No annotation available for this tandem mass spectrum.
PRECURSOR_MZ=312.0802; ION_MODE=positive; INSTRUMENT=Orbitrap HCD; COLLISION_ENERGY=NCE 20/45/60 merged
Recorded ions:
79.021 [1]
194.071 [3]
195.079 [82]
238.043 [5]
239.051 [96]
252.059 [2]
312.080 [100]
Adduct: [M+H]+
Neutral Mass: 311.0728
Precursor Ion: C16H14N3O2S+
Fragments: 238.043 C13H8N3S+, 194.071 C12H8N3+
Formula: C16H13N3O2S
Rdbe: 12
Groups: ester, methoxy, nitrile, thioether, benzene ring, pyridine, imidazole
Smiles: COC(=O)CSc1cc(C)c(C#N)c2nc3ccccc3n12
